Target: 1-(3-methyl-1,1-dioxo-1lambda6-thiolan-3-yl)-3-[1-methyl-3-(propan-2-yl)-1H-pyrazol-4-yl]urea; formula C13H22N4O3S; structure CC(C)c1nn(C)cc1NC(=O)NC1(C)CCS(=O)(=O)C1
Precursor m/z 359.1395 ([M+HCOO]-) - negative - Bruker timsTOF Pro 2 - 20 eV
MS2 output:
313.1332 100
181.1093 88
78.9848 7
